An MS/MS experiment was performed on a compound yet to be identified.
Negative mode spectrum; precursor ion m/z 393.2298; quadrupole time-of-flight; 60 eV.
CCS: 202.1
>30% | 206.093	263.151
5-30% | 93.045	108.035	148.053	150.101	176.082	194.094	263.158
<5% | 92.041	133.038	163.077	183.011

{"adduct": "[M-H]-", "formula": "C23H30N4O2", "smiles": "O=C(c1c[nH]nc1C1CCCN(C2CCCc3ccccc32)C1)N1CCOCC1"}
